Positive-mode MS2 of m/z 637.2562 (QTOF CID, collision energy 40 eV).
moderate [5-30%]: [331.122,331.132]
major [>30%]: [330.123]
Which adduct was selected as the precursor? [2M+Na]+. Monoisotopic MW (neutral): 307.1332. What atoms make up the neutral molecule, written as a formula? C15H18FN3O3.
